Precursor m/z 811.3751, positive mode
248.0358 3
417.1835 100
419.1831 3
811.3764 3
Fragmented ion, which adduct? [2M+Na]+
Provide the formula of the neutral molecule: C20H30N2O4S
Structure, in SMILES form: CC1(C)CN(C(=O)NC(CS(C)(=O)=O)c2ccccc2)CC2(CCCC2)O1
Instrument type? Bruker timsTOF Pro 2
Collision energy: stepped 20/40/60 eV
Collision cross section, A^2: 284.9
